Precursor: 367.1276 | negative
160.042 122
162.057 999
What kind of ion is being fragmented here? [M-H-H2O]-
What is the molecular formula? C21H20F2N2O3
Precursor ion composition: C21H17F2N2O2-
Structural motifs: amide; benzene ring; pyrrolidine
Resolved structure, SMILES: O=C(C1CCCN1C(=O)c1ccccc1OC(F)F)N1CCc2ccccc21
Instrument: Bruker timsTOF Pro 2
CE: 20 eV
Collision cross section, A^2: 198.8
